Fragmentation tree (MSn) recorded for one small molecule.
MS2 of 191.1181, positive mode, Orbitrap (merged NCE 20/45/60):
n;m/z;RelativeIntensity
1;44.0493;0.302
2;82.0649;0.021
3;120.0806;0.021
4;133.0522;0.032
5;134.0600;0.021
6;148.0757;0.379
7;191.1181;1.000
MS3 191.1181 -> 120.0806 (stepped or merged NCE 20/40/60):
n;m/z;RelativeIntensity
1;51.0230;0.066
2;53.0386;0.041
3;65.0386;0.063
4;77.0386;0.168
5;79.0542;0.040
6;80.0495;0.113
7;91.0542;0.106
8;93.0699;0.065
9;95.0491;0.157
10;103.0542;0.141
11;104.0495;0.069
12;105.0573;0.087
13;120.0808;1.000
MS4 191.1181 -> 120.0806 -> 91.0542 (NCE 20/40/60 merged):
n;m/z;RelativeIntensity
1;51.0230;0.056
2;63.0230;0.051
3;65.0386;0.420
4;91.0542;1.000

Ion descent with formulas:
C11H15N2O+ -(C3H5NO)-> C8H10N+ -(CH3N)-> C7H7+
In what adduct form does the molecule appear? [M+H]+. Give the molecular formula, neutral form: C11H14N2O. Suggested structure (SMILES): O=c1cccc2n1CC1CNCC2C1. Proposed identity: Cytisine.
